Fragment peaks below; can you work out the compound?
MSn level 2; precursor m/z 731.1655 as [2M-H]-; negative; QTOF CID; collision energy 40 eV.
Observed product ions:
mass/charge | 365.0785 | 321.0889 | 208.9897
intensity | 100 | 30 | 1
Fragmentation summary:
321.0889 C13H16F3N2O2S-
Formula:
C14H17F3N2O4S
RDBE:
6
Resolved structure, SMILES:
CC(C(=O)O)N1CCN(S(=O)(=O)c2cccc(C(F)(F)F)c2)CC1
